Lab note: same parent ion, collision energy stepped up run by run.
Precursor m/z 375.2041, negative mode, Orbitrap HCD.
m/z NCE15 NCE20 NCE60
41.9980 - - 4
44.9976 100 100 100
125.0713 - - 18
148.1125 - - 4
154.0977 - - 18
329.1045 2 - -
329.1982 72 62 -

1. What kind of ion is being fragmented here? [M+HCOO]-
2. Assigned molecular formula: C18H26N4O2
3. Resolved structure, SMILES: CC(C)(C)c1ccc(NC(=O)N2CC(N3CCNC(=O)C3)C2)cc1
4. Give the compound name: N-(4-Tert-butylphenyl)-3-(3-oxopiperazin-1-yl)azetidine-1-carboxamide
